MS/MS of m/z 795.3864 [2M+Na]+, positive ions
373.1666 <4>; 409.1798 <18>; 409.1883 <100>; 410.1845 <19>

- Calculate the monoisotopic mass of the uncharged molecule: 386.1988
- State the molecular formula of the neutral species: C17H30N4O4S
- Inferred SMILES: CCCN(CCC)S(=O)(=O)N1CCN(CCNC(=O)c2ccco2)CC1
- Instrument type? Bruker timsTOF Pro 2
- CE: 20 eV
- CCS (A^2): 269.3
